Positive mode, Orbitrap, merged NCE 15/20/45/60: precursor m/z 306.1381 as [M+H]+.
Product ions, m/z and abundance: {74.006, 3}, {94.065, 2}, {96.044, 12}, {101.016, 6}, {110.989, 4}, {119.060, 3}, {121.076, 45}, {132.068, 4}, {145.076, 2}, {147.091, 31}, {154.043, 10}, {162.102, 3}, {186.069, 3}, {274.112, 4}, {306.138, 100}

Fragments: 154.043 C6H8N3S+, 147.091 C9H11N2+, 121.076 C7H9N2+
Formula: C14H19N5OS
Rdbe: 8
Smiles: COCCc1nsc(N2CCN(c3ccccn3)CC2)n1
